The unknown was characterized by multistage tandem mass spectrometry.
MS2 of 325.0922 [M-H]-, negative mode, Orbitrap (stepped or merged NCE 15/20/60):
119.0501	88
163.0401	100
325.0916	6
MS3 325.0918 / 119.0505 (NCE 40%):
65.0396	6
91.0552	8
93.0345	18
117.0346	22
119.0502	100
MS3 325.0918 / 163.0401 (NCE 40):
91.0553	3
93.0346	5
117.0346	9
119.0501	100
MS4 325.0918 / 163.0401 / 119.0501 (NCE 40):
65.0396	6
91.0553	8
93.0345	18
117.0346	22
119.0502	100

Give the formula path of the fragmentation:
C15H17O8-, minus C7H10O7 gives C8H7O-
C15H17O8-, minus C6H10O5 gives C9H7O3-, minus CO2 gives C8H7O-
Question: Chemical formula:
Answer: C15H18O8
Question: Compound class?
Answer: Organooxygen compounds / Carbohydrates and carbohydrate conjugates
Question: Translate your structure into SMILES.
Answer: O=C(O)C=Cc1ccccc1OC1OC(CO)C(O)C(O)C1O
Question: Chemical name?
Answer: Melilotoside
